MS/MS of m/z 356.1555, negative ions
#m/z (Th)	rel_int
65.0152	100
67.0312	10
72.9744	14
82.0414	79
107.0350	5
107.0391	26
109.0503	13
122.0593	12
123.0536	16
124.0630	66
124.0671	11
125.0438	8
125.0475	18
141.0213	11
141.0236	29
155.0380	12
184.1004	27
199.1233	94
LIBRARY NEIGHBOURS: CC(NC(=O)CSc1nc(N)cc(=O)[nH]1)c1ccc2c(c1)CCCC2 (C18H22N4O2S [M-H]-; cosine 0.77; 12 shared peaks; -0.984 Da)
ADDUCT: [M-H]-
FORMULA: C18H23N5OS
FRAGMENTS: 141.0236 C4H5N4S-, 109.0503 C4H5N4-, 72.9744 C2HOS-
SMILES: CC(NC(=O)CSc1nc(N)cc(N)n1)c1ccc2c(c1)CCCC2
INSTRUMENT: Bruker timsTOF Pro 2
COLLISION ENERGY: 60 eV
CCS: 185.3
